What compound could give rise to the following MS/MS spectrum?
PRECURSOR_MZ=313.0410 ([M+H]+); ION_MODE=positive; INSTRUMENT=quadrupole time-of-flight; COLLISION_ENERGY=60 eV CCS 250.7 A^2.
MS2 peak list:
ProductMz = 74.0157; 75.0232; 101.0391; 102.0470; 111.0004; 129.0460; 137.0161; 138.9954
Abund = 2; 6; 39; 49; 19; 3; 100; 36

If [M+H]+ is correct, the neutral compound is 313.0410 - 1.0073 = 312.0337 Da.
Accurate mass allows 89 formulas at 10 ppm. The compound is C13H13ClN2O3S (+0.6 ppm, 8 rings plus double bonds).
MS2 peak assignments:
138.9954 C5H3N2OS+, loss of C8H11ClO2
111.0004 C6H4Cl+, loss of C7H10N2O3S
75.0232 C6H3+, loss of C7H11ClN2O3S
Confirmed: O=S1(=O)CCCN1Cc1ncc(-c2ccc(Cl)cc2)o1 (C13H13ClN2O3S).
